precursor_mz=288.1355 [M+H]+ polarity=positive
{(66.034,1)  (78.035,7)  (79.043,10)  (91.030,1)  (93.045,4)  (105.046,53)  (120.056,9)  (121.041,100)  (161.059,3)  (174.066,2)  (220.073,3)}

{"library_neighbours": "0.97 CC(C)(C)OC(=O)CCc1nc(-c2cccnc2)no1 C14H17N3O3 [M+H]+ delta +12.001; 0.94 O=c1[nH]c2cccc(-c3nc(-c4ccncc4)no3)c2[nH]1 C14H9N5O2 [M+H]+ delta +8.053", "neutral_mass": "287.1270", "formula": "C15H17N3O3", "fragments": "121.041 C6H5N2O+, 120.056 C6H6N3+, 79.043 C5H5N+, 78.035 C5H4N+", "smiles": "O=C(CCc1nc(-c2cccnc2)no1)OC1CCCC1", "instrument": "Bruker timsTOF Pro 2", "collision_energy": "60 eV"}
